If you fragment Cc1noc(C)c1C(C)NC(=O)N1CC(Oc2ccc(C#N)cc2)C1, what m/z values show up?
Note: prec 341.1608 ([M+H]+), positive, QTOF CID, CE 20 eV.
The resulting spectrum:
341.1613 1.00
282.1252 0.02 "C16H16N3O2+"
244.1093 0.87 "C13H14N3O2+"
218.0936 0.28 "C11H12N3O2+"
201.0665 0.22
175.0864 0.02
167.0825 0.11 "C8H11N2O2+"
158.0625 0.03 "C10H8NO+"
156.0465 0.02 "C10H6NO+"
132.0452 0.32 "C8H6NO+"
124.0763 0.77 "C7H10NO+"
98.0602 0.09 "C5H8NO+"
82.0650 0.04 "C5H8N+"
